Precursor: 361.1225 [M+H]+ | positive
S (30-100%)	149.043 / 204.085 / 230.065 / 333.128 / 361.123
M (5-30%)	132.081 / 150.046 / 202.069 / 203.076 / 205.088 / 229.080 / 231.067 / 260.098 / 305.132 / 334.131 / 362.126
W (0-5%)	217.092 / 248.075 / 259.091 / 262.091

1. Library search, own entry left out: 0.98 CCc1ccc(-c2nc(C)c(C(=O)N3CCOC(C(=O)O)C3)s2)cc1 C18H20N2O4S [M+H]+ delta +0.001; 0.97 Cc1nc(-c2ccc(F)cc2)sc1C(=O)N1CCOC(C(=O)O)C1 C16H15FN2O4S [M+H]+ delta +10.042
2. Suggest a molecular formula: C18H20N2O4S
3. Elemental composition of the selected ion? C18H21N2O4S+
4. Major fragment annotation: 333.128 C17H21N2O3S+, 230.065 C13H12NOS+, 204.085 C12H14NS+
5. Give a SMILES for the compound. Cc1ccc(-c2nc(C)c(C(=O)N3CCOC(C(=O)O)C3)s2)c(C)c1
6. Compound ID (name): 4-[2-(2,4-dimethylphenyl)-4-methyl-1,3-thiazole-5-carbonyl]morpholine-2-carboxylic acid
7. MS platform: Bruker timsTOF Pro 2
8. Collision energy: 40 eV
9. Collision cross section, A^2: 184.1
